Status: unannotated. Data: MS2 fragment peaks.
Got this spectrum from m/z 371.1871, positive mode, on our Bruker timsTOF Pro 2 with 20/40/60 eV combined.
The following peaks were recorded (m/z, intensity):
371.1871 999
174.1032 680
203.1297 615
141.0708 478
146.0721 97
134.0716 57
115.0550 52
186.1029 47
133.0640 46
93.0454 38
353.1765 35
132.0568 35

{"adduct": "[M+H]+", "neutral_mass": "370.1794", "precursor_ion": "C23H23N4O+", "fragments": "203.1297 C11H15N4+; 174.1032 C10H12N3+; 146.0721 C8H8N3+; 141.0708 C11H9+; 134.0716 C7H8N3+", "formula": "C23H22N4O", "rdbe": "15", "groups": "amide, benzene ring, pyridine, piperidine", "smiles": "O=C(Cc1cccc2ccccc12)N1CCCC(c2nnc3ccccn23)C1"}
